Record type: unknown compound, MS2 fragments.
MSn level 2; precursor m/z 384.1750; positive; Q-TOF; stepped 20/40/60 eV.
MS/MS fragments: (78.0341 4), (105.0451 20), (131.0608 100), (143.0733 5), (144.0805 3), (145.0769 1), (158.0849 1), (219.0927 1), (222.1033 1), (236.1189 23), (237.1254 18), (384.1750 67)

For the [M+H]+ case the neutral comes to 384.1750 - 1.0073 = 383.1677 Da.
Formula: C21H25N3O2S, +2.5 ppm, RDBE 11 (one of 80 candidates at 10 ppm).
Key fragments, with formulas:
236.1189 C15H14N3+, loss of C6H12O2S
131.0608 C8H7N2+, loss of C13H19NO2S
Pretty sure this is O=S(=O)(Cc1cccc(NCc2cn3ccccc3n2)c1)C1CCCCC1 - formula checks out as C21H25N3O2S.
